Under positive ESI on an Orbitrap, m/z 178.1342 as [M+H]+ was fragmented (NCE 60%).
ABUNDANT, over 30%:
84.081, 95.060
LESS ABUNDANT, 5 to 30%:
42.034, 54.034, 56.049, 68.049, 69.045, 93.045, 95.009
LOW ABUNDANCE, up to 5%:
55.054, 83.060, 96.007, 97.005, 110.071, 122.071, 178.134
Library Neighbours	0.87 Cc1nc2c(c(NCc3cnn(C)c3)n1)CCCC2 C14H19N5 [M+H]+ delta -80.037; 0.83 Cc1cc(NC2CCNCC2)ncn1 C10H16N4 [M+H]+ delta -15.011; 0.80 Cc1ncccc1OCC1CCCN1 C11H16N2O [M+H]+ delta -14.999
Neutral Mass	177.1266
Formula	C10H15N3
Fragments	95.060 C5H7N2+, 84.081 C5H10N+, 42.034 C2H4N+
Diagnostic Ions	84.081 = tetrahydropyridinium (piperidine type)
Groups	piperidine
Smiles	Cc1nccnc1N1CCCCC1
Name	Modaline
